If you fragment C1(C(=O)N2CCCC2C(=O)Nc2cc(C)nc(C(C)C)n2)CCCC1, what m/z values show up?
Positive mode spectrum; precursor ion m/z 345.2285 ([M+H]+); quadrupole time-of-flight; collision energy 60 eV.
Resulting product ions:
LOW (0-5%)	69.070 [C5H9+]; 109.064 [C7H9O+]
MID (5-30%)	70.066 [C4H8N+]; 83.061 [C4H7N2+]; 136.088 [C7H10N3+]; 194.118 [C11H16NO2+]
HIGH (30-100%)	137.095 [C9H13O+]; 152.119 [C8H14N3+]
